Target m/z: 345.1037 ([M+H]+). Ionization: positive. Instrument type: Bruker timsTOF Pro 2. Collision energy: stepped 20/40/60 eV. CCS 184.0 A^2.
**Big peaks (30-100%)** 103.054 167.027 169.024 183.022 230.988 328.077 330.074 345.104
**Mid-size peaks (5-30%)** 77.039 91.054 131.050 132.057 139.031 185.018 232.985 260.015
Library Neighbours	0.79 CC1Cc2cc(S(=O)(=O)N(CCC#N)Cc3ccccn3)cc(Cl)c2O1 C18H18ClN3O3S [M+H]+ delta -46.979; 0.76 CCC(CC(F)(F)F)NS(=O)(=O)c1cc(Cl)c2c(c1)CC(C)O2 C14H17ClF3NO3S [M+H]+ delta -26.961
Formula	C15H21ClN2O3S
Fragments	328.077 C15H19ClNO3S+; 230.988 C9H8ClO3S+; 103.054 C8H7+
Neutral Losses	H3N (ammonia) to 328.077
Name	1-[(7-chloro-2-methyl-2,3-dihydro-1-benzofuran-5-yl)sulfonyl]-2-methylpiperidin-4-amine
Smiles	CC1Cc2cc(S(=O)(=O)N3CCC(N)CC3C)cc(Cl)c2O1
